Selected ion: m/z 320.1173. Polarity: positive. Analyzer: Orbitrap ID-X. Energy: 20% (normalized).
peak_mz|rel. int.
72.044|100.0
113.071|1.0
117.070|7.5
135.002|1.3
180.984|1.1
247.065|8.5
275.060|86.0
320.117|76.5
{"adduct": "[M+H]+", "formula": "C14H17N5O2S", "fragments": "275.060 C12H11N4O2S+; 247.065 C11H11N4OS+; 72.044 C3H6NO+", "groups": "amide; urea; piperazine; thiophene; pyrimidine", "smiles": "CN(C)C(=O)N1CCN(C(=O)c2ncnc3ccsc23)CC1"}
